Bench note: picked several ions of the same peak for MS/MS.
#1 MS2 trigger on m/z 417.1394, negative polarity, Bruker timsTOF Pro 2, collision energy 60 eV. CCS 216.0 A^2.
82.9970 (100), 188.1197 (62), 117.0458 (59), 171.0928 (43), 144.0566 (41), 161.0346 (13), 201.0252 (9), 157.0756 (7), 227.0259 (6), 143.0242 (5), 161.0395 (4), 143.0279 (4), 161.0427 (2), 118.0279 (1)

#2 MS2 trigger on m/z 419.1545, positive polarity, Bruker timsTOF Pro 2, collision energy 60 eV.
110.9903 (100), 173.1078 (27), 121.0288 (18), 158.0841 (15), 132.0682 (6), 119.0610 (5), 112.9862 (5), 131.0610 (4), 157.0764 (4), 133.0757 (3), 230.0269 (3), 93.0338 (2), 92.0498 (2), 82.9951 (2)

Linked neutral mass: 418.1467 from 417.1394 as [M-H]-; 418.1472 from 419.1545 as [M+H]+
{"formula": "C23H22N4O2S", "fragments": "from the [M+H]+ precursor, 173.1078 C11H13N2+, 158.0841 C10H10N2+, 132.0682 C8H8N2+, 119.0610 C7H7N2+, 110.9903 C5H3OS+", "smiles": "c1csc(C(=O)Nc2ccc(C(=O)NC(c3nc4ccccc4[nH]3)C(C)C)cc2)c1"}
